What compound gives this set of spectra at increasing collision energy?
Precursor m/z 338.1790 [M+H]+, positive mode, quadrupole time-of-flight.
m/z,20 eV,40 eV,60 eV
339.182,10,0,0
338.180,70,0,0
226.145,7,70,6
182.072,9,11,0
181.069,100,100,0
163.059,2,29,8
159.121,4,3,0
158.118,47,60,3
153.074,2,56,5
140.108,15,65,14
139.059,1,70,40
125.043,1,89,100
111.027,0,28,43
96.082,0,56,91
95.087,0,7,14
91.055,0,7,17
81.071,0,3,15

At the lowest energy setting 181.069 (C10H13OS+) is the base peak; at the highest, 125.043 (C7H9S+) is.
Question: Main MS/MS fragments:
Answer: 226.145 C12H20NO3+; 181.069 C10H13OS+; 163.059 C10H11S+; 158.118 C8H16NO2+; 153.074 C9H13S+; 140.108 C8H14NO+; 139.059 C8H11S+; 125.043 C7H9S+
Question: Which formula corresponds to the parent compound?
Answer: C18H27NO3S
Question: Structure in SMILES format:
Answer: Cc1cc(CCCC(=O)N2CCCC(CCC(=O)O)C2)c(C)s1
